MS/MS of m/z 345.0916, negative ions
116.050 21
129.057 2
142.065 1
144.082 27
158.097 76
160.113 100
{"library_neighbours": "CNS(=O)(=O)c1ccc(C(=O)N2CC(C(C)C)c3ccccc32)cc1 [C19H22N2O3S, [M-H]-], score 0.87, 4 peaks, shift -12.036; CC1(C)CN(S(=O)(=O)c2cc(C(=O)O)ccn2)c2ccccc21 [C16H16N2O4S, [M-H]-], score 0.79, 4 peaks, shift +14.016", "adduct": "[M-H]-", "formula": "C17H18N2O4S", "fragments": "160.113 C11H14N-, 158.097 C11H12N-, 144.082 C10H10N-, 116.050 C8H6N-", "groups": "carboxylic acid, aniline nitrogen, sulfonamide, benzene ring, pyridine", "name": "2-{[3-(propan-2-yl)-2,3-dihydro-1H-indol-1-yl]sulfonyl}pyridine-4-carboxylic acid", "smiles": "CC(C)C1CN(S(=O)(=O)c2cc(C(=O)O)ccn2)c2ccccc21", "instrument": "Bruker timsTOF Pro 2", "collision_energy": "60 eV", "ccs": "181.1"}
